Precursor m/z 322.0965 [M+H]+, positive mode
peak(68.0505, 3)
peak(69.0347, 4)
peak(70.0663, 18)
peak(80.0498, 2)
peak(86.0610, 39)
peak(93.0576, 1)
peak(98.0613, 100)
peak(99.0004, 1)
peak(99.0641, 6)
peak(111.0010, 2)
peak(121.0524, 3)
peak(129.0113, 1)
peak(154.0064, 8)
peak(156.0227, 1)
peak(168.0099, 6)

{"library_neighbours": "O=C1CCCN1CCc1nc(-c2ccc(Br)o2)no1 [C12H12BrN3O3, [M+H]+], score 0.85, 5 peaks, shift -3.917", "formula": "C15H16ClN3O3", "precursor_ion": "C15H17ClN3O3+", "fragments": "98.0613 C5H8NO+; 86.0610 C4H8NO+; 70.0663 C4H8N+", "smiles": "COc1c(Cl)cccc1-c1noc(CCN2CCCC2=O)n1", "instrument": "Bruker timsTOF Pro 2", "collision_energy": "60 eV", "ccs": "170.5"}
